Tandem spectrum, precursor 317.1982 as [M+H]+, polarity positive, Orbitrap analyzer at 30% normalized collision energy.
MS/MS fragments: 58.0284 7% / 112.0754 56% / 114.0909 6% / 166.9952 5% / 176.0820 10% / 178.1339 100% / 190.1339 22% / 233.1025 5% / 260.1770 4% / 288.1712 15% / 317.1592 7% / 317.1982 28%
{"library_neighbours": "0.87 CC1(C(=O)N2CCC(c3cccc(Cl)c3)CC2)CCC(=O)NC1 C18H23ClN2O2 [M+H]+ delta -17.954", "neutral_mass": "316.1899", "formula": "C17H24N4O2", "precursor_ion": "C17H25N4O2+", "groups": "amide, lactam, piperidine, pyrimidine", "smiles": "Cc1ccnc(C2CCN(C(=O)C3(C)CCC(=O)NC3)CC2)n1"}
